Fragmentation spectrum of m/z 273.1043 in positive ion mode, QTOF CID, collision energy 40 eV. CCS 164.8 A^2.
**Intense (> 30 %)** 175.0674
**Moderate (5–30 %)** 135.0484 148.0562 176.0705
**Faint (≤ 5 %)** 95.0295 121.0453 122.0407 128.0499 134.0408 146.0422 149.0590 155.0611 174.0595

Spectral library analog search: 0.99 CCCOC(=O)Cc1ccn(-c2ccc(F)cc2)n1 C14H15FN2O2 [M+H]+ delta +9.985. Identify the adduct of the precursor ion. [M+H]+. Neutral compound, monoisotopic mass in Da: 272.0961. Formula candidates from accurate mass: C15H13FN2O2 (+3.4 ppm), C8H21N2O4PS (+3.9 ppm), C8H10F2N8O (+9.0 ppm), C10H11F3N6 (-9.9 ppm); 30 CHNOPSFCl formulas within 10 ppm. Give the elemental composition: C15H13FN2O2. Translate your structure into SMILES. c1(CC(=O)OC(C)C#C)ccn(-c2ccc(F)cc2)n1.
